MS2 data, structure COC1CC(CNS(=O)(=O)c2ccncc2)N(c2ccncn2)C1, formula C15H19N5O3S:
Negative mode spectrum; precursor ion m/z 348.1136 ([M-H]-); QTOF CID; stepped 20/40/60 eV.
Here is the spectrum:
**Large, >30%** 348.1127
**Medium, 5-30%** 78.0351	93.0454	94.0302	141.9972	146.0726	157.0082	316.0866
**Small, <5%** 92.0506	94.0413
